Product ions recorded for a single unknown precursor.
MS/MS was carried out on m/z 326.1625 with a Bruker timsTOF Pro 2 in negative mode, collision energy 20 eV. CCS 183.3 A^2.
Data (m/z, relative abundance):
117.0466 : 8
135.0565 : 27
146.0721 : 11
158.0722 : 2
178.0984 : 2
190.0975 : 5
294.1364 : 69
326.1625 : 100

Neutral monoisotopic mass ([M-H]-): 326.1625 + 1.0073 = 327.1698 Da
Mass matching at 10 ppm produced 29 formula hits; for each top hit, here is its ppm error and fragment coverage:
C17H21N5O2 +0.8 ppm, 100%
C14H22FN5O3 -2.7 ppm, 100%
C15H26N3O3P -4.3 ppm, 100%
C14H25N5O2S -9.5 ppm, 100%
Result: C17H21N5O2 (+0.8 ppm, RDBE 10). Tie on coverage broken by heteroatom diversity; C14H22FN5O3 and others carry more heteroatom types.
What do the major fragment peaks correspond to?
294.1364 C16H16N5O-, loss of methanol (CH4O)
190.0975 C10H12N3O-, loss of C7H8N2O
146.0721 C8H8N3-, loss of C9H12N2O2
135.0565 C7H7N2O-, loss of C10H13N3O
117.0466 C7H5N2-, loss of C10H15N3O2
Candidate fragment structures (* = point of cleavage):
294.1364 *C1CC(c2nc(C3CC3)n[nH]2)N(C(=O)c2ccc(C)nc2)C1
190.0975 *CC(CC(*)c1nc(C2CC2)n[nH]1)OC
135.0565 *N(*)C(=O)c1ccc(C)nc1
Verdict: c1nc(C)ccc1C(=O)N1CC(OC)CC1c1nc(C2CC2)n[nH]1 (formula C17H21N5O2).
